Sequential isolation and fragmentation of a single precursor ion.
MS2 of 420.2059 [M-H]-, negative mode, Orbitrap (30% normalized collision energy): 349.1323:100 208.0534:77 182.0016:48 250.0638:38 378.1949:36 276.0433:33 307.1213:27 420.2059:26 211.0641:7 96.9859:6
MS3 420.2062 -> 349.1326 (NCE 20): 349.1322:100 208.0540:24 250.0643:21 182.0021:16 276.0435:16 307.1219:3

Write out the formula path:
C20H30N5O3S- -(C4H9N)-> C16H21N4O3S-
FORMULA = C20H31N5O3S
CLASS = Organic nitrogen compounds > Organonitrogen compounds > N-arylamides
SMILES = CCCCNC(=O)C1CCN(c2nc(NC(C)=O)c(C(=O)N3CCCC3)s2)CC1
NAME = N-BUTYL-1-[4-ACETAMIDO-5-(PYRROLIDINE-1-CARBONYL)-1,3-THIAZOL-2-YL]PIPERIDINE-4-CARBOXAMIDE
